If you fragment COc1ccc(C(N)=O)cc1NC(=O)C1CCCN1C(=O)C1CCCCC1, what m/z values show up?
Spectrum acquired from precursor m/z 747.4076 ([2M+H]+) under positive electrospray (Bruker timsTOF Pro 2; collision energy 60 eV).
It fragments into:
180.139:999[C11H18NO+] 208.134:396[C12H18NO2+] 70.066:309[C4H8N+] 83.086:78[C6H11+] 111.081:66[C7H11O+] 325.156:25[C19H21N2O3+]
Collision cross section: 282.3
